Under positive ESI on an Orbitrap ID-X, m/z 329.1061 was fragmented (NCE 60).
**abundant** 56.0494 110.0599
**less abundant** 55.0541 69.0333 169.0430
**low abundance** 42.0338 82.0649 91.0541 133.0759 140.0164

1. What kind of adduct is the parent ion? [M+H]+
2. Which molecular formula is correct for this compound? C16H16N4O2S
3. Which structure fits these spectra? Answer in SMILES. Cc1ccc(-c2noc(CSc3nc(=O)c(C)c(C)[nH]3)n2)cc1
